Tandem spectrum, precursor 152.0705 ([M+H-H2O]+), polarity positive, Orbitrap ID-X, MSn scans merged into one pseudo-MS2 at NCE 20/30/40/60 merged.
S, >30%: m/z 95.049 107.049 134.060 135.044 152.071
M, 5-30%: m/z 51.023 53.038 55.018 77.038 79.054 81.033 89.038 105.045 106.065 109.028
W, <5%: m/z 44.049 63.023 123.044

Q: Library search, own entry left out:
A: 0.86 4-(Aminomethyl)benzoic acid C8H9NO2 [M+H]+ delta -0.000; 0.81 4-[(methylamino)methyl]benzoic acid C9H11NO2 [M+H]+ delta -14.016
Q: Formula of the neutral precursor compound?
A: C8H11NO3
Q: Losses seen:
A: H3N (ammonia) to 135.044
Q: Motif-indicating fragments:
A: 77.038 = phenyl
Q: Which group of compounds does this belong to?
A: Phenols / Benzenediols
Q: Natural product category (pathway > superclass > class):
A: Alkaloids > Tyrosine alkaloids > Phenylethylamines
Q: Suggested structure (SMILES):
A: NCC(O)c1ccc(O)c(O)c1
Q: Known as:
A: norepinephrine
Q: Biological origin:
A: Vicia faba, Portulaca oleracea, Homo sapiens, among others
